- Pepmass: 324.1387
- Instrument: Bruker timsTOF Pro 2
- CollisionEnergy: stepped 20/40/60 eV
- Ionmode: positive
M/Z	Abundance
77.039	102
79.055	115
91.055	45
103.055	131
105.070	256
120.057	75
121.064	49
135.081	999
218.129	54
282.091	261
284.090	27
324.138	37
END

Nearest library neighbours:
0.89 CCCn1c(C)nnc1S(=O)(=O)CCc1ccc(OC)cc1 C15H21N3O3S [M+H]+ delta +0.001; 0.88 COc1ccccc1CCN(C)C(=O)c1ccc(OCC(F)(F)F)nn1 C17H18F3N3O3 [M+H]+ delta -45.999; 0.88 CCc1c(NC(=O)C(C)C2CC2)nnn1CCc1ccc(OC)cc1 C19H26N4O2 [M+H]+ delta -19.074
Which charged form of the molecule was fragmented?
[M+H]+
Suggest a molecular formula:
C15H21N3O3S
Main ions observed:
282.091 C12H16N3O3S+, 135.081 C9H11O+, 121.064 C8H9O+, 105.070 C8H9+, 103.055 C8H7+, 91.055 C7H7+, 79.055 C6H7+, 77.039 C6H5+
Any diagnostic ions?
121.064 = methoxybenzyl, 91.055 = benzyl/tropylium, 77.039 = phenyl
2D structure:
COc1ccc(CCS(=O)(=O)c2nnc(C)n2C(C)C)cc1
Exam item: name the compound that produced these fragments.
3-[2-(4-methoxyphenyl)ethanesulfonyl]-5-methyl-4-(propan-2-yl)-4H-1,2,4-triazole
